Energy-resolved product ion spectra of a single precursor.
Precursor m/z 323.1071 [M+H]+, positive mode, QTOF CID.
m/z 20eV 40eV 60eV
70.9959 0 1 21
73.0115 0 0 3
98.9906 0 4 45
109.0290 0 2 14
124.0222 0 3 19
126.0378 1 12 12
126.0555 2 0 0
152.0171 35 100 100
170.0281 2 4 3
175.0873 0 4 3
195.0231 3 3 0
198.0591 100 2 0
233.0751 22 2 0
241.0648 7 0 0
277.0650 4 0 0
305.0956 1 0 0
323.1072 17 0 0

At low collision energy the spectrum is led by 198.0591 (C9H12NO2S+); at high energy, 152.0171 (C7H6NOS+) takes over.
- Chemical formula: C15H18N2O4S
- Enter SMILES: CCOC(=O)c1nc(CCNC(=O)c2ccc(C)o2)sc1C
